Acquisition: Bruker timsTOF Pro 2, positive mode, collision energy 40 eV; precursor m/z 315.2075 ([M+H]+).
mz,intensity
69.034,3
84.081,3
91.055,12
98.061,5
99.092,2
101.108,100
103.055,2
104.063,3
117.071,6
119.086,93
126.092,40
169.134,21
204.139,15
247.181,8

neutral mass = 314.1994
formula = C19H26N2O2
fragments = 204.139 C13H18NO+; 169.134 C9H17N2O+; 126.092 C7H12NO+; 119.086 C9H11+; 101.108 C5H13N2+
smiles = CCc1ccc(CC(=O)N2CCCN(C(=O)C3CC3)CC2)cc1
